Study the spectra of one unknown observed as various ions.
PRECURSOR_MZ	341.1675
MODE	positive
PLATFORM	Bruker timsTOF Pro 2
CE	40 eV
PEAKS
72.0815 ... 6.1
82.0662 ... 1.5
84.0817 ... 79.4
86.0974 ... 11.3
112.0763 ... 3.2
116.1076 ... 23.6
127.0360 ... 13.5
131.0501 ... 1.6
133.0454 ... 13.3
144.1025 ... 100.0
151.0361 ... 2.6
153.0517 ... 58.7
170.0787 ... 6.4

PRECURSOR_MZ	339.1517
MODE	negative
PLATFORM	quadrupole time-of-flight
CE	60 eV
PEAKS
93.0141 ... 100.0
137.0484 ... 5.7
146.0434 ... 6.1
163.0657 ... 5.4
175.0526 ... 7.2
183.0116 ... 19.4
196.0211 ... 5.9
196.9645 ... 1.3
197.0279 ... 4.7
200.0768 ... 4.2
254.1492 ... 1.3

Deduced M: 340.1602 from 341.1675 as [M+H]+, 340.1590 from 339.1517 as [M-H]-.
FORMULA: C17H22F2N2O3
FRAGMENTS: from the [M-H]- precursor, 137.0484 C7H7NO2-; 93.0141 C6H2F-
SMILES: COCC(=O)NC(C(=O)NC1CC1c1c(F)cccc1F)C(C)C
